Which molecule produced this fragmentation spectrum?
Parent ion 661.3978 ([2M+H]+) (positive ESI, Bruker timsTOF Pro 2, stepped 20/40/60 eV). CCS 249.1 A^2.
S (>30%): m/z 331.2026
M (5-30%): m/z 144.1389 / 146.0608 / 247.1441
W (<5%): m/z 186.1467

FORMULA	C19H26N2O3
SMILES	CC(C)N(C(=O)CC1CC(=O)Nc2ccccc21)C1CCOCC1
